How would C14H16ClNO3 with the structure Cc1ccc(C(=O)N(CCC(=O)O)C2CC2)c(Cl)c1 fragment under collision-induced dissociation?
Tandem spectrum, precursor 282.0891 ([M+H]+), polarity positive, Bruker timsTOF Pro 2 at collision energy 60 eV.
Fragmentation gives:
153.0107 258
125.0159 999
99.0002 303
89.0391 434
